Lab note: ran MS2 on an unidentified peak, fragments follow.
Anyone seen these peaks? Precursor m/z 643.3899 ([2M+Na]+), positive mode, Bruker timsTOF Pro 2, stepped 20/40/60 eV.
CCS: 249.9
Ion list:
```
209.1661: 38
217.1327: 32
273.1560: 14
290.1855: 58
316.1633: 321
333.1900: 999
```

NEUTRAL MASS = 310.2005
PRECURSOR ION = C30H52N8NaO6+
FRAGMENTS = 333.1900 C15H26N4NaO3+, 316.1633 C15H23N3NaO3+, 209.1661 C12H21N2O+
FORMULA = C15H26N4O3
RDBE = 5
GROUPS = amide; imide; tertiary amine; urea; piperazine
SMILES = NC(=O)NC(=O)CCN1CCN(C(=O)CC2CCCC2)CC1
